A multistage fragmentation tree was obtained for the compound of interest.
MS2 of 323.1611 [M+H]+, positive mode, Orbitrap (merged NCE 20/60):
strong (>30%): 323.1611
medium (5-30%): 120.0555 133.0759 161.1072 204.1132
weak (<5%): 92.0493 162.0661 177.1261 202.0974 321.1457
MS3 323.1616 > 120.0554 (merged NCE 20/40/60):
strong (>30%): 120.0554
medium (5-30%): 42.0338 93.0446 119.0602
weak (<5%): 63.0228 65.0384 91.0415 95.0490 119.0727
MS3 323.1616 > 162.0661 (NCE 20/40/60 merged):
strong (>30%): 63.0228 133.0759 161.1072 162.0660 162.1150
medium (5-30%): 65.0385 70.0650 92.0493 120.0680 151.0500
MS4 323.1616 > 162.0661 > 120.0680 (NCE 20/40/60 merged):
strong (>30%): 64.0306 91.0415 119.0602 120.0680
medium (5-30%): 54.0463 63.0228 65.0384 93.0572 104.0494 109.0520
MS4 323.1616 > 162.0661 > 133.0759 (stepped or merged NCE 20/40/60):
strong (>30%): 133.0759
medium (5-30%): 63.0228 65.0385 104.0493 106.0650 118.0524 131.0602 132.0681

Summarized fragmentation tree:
C17H19N6O+ -(C11H13N3O)-> C6H6N3+
C17H19N6O+ -(C9H11N3)-> C8H8N3O+ -(CNO)-> C7H8N2+
- Formula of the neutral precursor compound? C17H18N6O
- Structure, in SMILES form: O=C(NCc1ccnc(N2CCCC2)c1)c1ccc2nccn2n1
